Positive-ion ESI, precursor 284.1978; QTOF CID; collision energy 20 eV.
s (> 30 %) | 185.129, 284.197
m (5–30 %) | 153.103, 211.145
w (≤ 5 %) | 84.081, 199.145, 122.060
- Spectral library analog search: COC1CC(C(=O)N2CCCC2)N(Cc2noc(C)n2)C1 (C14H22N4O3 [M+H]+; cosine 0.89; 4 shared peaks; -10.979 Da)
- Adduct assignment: [M+H]+
- What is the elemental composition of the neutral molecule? C14H25N3O3
- Looking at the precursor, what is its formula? C14H26N3O3+
- Product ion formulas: 211.145 C11H19N2O2+; 199.145 C10H19N2O2+; 185.129 C9H17N2O2+; 153.103 C8H13N2O+; 84.081 C5H10N+
- Any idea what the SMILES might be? CNC(=O)CCN1CC(OC)CC1C(=O)N1CCCC1
